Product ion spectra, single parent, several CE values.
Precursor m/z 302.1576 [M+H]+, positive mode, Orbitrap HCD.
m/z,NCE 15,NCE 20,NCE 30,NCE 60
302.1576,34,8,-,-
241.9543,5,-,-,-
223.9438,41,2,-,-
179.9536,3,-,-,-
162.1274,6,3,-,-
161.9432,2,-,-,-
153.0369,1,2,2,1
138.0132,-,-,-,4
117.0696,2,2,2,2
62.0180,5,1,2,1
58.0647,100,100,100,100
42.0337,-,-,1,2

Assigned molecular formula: C18H23NOS
Connectivity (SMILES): C(CN(C)C)C(Sc1ccccc1OC)c1ccccc1
